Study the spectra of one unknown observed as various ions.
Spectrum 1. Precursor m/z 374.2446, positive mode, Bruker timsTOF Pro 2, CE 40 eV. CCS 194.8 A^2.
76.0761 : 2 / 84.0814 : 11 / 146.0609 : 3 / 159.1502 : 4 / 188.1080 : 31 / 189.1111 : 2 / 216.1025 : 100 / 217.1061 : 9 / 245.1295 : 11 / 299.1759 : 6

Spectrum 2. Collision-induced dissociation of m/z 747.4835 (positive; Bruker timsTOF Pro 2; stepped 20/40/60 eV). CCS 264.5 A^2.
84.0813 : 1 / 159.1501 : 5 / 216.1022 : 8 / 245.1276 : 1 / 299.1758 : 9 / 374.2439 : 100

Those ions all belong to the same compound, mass 373.2373 from 374.2446 as [M+H]+, 373.2381 from 747.4835 as [2M+H]+.
Formula: C21H31N3O3
Fragments: from the [2M+H]+ precursor, 374.2439 C21H32N3O3+; 299.1758 C18H23N2O2+; 216.1022 C13H14NO2+; 159.1501 C8H19N2O+
Smiles: Cc1ccc(N2CCC(C(=O)N3CCC(OCCCN)CC3)C2=O)cc1C
